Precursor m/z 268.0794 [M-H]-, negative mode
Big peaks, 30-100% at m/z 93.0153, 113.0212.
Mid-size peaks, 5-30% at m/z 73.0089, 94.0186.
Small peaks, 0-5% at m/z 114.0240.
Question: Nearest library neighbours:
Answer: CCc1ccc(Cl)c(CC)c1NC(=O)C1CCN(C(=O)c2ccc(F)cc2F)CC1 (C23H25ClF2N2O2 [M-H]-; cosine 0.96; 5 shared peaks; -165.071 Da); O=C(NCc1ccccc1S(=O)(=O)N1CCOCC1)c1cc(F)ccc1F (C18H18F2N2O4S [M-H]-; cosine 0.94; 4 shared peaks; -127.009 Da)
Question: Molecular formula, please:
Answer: C13H13F2NO3
Question: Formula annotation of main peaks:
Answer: 113.0212 C6H3F2-, 73.0089 C6H-
Question: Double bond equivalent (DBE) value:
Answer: 7
Question: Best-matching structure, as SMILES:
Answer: CC1C(C(=O)O)CCN1C(=O)c1c(F)cccc1F
Question: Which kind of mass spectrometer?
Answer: Bruker timsTOF Pro 2
Question: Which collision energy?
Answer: 40 eV
Question: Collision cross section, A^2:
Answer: 162.3
